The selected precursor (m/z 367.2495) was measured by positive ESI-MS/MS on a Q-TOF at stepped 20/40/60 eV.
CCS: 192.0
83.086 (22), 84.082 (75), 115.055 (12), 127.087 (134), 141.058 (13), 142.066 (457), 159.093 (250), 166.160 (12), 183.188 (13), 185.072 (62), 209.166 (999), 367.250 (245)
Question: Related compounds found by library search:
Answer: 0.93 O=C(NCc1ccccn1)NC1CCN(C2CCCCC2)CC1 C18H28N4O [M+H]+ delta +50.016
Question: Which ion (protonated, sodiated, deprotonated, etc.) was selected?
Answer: [M+H]+
Question: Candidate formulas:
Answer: C22H30N4O (+0.7 ppm), C12H28F2N10O (+1.8 ppm), C16H35ClN4O3 (+6.7 ppm), C15H35N4O4P (+7.2 ppm), C19H34N4OS (-8.5 ppm); 27 CHNOPSFCl formulas within 10 ppm
Question: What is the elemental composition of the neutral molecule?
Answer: C22H30N4O
Question: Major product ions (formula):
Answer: 209.166 C12H21N2O+; 159.093 C10H11N2+; 142.066 C10H8N+
Question: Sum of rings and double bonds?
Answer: 10
Question: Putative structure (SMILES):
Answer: O=C(NCc1cccc2cccnc12)NC1CCN(C2CCCCC2)CC1
